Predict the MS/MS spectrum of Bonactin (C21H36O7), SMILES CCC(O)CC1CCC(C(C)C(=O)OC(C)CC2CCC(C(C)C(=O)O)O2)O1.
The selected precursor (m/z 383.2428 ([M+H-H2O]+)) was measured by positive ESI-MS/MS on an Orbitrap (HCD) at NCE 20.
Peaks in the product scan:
TALL (over 30%): 199.1329 [C11H19O3+]; 185.1173 [C10H17O3+]; 181.1224 [C11H17O2+]; 167.1066 [C10H15O2+]; 125.0959 [C8H13O+]
MEDIUM (5 to 30%): 143.0701 [C7H11O3+]; 121.1010 [C9H13+]; 111.0802 [C7H11O+]
